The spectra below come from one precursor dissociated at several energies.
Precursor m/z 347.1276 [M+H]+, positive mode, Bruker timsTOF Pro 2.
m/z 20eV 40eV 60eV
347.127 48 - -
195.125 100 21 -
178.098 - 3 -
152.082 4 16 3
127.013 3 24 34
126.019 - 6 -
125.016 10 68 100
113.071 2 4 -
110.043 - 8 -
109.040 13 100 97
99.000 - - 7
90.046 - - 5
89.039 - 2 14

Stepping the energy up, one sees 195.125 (C9H15N4O+) lose its lead to 125.016 (C7H6Cl+).
{"fragments": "195.125 C9H15N4O+; 152.082 C7H10N3O+; 125.016 C7H6Cl+; 109.040 C5H5N2O+; 89.039 C7H5+", "formula": "C17H19ClN4O2", "smiles": "c1ccc(Cl)c(CC(=O)N2CCN(C(=O)c3ccnn3C)CC2)c1"}
